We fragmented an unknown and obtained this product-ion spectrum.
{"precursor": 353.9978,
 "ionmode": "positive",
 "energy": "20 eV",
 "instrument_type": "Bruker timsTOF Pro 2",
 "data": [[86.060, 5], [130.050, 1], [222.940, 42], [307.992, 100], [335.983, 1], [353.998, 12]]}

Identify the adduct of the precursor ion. [M+H]+
Formula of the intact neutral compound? C14H12BrNO5
Identify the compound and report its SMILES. O=C(O)C1COCCN1C(=O)c1cc2cccc(Br)c2o1
